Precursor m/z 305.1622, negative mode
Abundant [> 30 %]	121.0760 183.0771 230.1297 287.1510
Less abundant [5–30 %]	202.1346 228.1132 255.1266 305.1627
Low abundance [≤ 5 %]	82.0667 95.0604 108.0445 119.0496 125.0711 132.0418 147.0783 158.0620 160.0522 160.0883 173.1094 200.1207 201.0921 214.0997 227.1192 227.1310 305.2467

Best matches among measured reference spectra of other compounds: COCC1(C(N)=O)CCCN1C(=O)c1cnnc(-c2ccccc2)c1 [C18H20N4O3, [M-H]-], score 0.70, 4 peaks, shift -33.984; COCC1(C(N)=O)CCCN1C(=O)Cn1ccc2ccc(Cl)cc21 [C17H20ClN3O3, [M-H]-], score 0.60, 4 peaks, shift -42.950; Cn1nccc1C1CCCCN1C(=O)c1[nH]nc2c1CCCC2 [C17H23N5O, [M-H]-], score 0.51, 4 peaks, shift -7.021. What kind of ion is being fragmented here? [M-H]-. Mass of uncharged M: 306.1692. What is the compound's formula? C15H22N4O3. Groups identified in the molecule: amide; methoxy; pyrrolidine. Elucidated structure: CCc1nnc(C)cc1C(=O)N1CCCC1(COC)C(N)=O. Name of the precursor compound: 1-(3-ethyl-6-methylpyridazine-4-carbonyl)-2-(methoxymethyl)pyrrolidine-2-carboxamide. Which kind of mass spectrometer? Bruker timsTOF Pro 2. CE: 20/40/60 eV combined. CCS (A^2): 180.5.
